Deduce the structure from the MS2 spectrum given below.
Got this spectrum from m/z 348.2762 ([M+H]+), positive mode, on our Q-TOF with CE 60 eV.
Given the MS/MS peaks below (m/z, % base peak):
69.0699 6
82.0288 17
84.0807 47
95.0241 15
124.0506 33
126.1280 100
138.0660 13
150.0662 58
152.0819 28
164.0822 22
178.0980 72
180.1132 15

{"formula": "C19H33N5O", "smiles": "CCOc1ccnc(N2CCCN(CCN3CCC(C)CC3)CC2)n1"}
